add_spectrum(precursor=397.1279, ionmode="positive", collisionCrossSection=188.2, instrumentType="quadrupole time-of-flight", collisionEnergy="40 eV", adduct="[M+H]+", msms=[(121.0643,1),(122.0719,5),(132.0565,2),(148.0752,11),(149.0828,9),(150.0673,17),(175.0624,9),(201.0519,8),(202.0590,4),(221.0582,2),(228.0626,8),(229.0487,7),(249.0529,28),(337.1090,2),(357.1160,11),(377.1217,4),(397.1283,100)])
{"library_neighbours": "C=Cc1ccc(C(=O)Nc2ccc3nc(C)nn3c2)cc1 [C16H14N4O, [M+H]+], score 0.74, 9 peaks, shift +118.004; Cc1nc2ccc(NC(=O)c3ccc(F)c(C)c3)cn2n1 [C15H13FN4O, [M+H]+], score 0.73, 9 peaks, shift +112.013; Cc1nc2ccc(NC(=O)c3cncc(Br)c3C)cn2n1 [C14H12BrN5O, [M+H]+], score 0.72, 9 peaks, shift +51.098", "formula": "C21H15F3N4O", "rdbe": "15", "smiles": "Cc1nc2ccc(NC(=O)c3ccccc3-c3ccc(C(F)(F)F)cc3)cn2n1"}
